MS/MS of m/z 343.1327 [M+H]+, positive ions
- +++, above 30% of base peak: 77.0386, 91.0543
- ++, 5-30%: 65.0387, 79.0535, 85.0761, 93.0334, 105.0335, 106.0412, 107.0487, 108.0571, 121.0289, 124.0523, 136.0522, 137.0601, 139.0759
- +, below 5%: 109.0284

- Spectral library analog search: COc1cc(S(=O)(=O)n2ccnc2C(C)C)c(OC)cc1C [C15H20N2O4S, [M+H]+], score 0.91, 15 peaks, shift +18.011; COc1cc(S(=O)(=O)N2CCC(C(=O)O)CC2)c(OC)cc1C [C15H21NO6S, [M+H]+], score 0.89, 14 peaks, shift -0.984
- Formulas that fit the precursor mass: C14H20FN4O3P (-0.8 ppm), C15H22N2O5S (+1.4 ppm), C10H20ClF5N4O (+2.5 ppm), C10H20F2N6O3S (-9.2 ppm); 75 CHNOPSFCl formulas within 10 ppm
- Best-fit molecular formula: C15H22N2O5S
- SMILES: COc1cc(S(=O)(=O)N2CCN(C(C)=O)CC2)c(OC)cc1C
- MS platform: Bruker timsTOF Pro 2
- CE: 60 eV
- CCS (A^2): 178.9
